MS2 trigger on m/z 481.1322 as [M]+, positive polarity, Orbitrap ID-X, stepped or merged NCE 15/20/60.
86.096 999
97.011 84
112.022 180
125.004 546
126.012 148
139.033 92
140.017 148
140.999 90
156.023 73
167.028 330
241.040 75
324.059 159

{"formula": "C19H25N6O5S2+", "fragments": "324.059 C12H14N5O2S2+, 167.028 C7H7N2OS+, 125.004 C4H3N3S+, 112.022 C5H6NS+, 86.096 C5H12N+", "class": "Beta lactams", "name": "cefepime", "smiles": "CON=C(C(=O)NC1C(=O)N2C(C(=O)O)=C(C[N+]3(C)CCCC3)CSC12)c1csc(N)n1"}
